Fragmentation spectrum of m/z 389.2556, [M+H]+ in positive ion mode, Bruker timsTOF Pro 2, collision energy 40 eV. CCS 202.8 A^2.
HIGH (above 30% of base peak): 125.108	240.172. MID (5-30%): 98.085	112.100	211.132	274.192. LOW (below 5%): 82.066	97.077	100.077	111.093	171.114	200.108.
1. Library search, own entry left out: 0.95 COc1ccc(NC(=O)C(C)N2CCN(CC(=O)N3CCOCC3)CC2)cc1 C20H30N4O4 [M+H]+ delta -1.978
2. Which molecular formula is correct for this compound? C21H32N4O3
3. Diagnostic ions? 100.077 = methylene-morpholinium
4. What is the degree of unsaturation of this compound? 8
5. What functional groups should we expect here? amide; tertiary amine; benzene ring; piperazine; morpholine
6. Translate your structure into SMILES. Cc1ccc(C)c(NC(=O)C(C)N2CCN(CC(=O)N3CCOCC3)CC2)c1
7. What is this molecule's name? N-(2,5-dimethylphenyl)-2-{4-[2-(morpholin-4-yl)-2-oxoethyl]piperazin-1-yl}propanamide
